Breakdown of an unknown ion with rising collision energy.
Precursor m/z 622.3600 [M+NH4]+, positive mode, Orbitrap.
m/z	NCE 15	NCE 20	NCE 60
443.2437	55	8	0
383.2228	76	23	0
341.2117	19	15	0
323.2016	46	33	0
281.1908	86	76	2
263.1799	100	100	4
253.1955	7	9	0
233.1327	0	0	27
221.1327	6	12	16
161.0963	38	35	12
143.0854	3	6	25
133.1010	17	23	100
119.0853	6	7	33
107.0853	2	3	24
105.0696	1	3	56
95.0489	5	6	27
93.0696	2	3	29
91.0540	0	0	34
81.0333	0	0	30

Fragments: 443.2437 C26H35O6+, 383.2228 C24H31O4+, 341.2117 C22H29O3+, 161.0963 C11H13O+, 133.1010 C10H13+, 119.0853 C9H11+, 107.0853 C8H11+, 105.0696 C8H9+
Formula: C33H48O10
Smiles: C(C)C(C)C(=O)OC1CC(C)=C2C(OC(C)=O)C(OC(C)=O)C3(C)CCC(OC(C)=O)C(=C)C3C(OC(C)=O)C1C2(C)C
Reported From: Taxus wallichiana
